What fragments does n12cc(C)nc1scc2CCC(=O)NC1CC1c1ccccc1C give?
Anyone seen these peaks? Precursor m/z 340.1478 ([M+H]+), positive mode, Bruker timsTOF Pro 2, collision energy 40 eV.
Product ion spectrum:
{165.049 | 100; 193.044 | 86; 340.149 | 76; 152.041 | 65; 166.056 | 63; 151.033 | 63; 131.086 | 32; 105.070 | 18}
